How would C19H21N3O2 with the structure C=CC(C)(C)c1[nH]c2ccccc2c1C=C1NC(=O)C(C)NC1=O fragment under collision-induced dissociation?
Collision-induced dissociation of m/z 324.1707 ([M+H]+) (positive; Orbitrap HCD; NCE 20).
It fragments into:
{"x": [69.070,255.100,256.108,268.108,324.171],
 "y": [12,6,100,32,9],
 "annotation": ["C5H9+","C14H13N3O2+","C14H14N3O2+","C15H14N3O2+","C19H22N3O2+"]}
